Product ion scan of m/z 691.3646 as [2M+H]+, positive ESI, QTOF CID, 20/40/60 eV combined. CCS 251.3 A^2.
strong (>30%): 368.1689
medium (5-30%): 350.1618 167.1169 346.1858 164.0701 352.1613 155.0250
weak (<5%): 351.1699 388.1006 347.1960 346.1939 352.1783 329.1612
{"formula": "C17H23N5O3", "fragments": "346.1858 C17H24N5O3+, 167.1169 C9H15N2O+, 164.0701 C9H10NO2+", "smiles": "CCOc1nc(C)ccc1C(=O)N1CCCC(O)(Cn2ccnn2)C1"}
